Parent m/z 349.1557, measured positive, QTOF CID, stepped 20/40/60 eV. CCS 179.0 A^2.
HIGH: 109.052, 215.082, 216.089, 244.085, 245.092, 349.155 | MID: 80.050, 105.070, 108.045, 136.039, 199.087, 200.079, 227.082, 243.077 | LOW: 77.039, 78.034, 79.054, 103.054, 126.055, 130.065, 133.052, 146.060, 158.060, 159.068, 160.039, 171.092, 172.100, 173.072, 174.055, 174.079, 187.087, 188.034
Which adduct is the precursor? [M+H]+
Exact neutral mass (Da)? 348.1474
Candidate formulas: C16H23F3N2OS (+0.3 ppm), C9H23F2N6O4P (-0.6 ppm), C21H20N2O3 (+3.0 ppm), C13H27ClF2N2O2S (+9.9 ppm); 69 CHNOPSFCl formulas within 10 ppm
Write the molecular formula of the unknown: C21H20N2O3
Structure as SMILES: CC(Oc1ccccc1NC(=O)c1ccn(C)c(=O)c1)c1ccccc1
What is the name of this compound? 1-methyl-2-oxo-N-[2-(1-phenylethoxy)phenyl]-1,2-dihydropyridine-4-carboxamide
